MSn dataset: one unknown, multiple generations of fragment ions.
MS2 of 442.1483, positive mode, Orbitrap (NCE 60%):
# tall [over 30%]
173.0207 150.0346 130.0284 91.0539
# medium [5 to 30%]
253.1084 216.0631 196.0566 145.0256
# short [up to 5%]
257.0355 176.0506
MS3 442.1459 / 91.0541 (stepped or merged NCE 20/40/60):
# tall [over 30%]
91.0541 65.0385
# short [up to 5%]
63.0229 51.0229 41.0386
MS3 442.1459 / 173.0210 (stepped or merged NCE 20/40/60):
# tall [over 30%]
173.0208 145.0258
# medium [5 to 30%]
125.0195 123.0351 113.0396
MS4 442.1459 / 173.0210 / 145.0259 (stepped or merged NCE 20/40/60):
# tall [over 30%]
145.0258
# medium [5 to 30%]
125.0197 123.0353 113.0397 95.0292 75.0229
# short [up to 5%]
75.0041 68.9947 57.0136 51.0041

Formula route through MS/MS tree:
C22H19F3N5O2+, minus C15H12F3N5O2 gives C7H7+
C22H19F3N5O2+, minus C14H15N5O gives C8H4F3O+, minus CO gives C7H4F3+
{"adduct": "[M+H]+", "formula": "C22H18F3N5O2", "smiles": "O=C(NCCn1ncc2c(=O)n(Cc3ccccc3)cnc21)c1ccccc1C(F)(F)F"}
